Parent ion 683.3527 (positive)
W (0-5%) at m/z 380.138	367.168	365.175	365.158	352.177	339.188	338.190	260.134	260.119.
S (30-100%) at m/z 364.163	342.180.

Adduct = [2M+H]+
Neutral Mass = 341.1739
Formula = C19H23N3O3
Fragments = 342.180 C19H24N3O3+
Smiles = COc1cccc2c1OCC(C(=O)N1CCCC1c1cnn(C)c1)C2
Instrument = Bruker timsTOF Pro 2
Collision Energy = 20 eV
Ccs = 250.4
